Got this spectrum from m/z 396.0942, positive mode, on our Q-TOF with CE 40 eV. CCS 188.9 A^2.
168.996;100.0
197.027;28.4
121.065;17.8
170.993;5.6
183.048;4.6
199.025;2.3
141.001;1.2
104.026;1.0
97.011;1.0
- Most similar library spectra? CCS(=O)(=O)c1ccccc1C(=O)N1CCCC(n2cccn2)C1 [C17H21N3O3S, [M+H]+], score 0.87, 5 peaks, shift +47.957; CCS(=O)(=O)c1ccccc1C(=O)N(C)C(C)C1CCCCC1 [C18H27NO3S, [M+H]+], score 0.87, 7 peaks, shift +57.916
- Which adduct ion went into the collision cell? [M+H]+
- Mass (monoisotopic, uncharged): 395.0861
- Candidate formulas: C18H21NO5S2 (+2.0 ppm), C17H8F3N9 (+3.7 ppm), C19H20ClFNO3P (+4.0 ppm), C12H18ClN5O8 (+6.4 ppm), C15H14F5N3O4 (-8.9 ppm); 169 CHNOPSFCl formulas within 10 ppm
- What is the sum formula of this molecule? C18H21NO5S2
- Compound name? 2-(ethanesulfonyl)-N-[1-(4-methanesulfonylphenyl)ethyl]benzamide
- Can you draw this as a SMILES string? CCS(=O)(=O)c1ccccc1C(=O)NC(C)c1ccc(S(C)(=O)=O)cc1
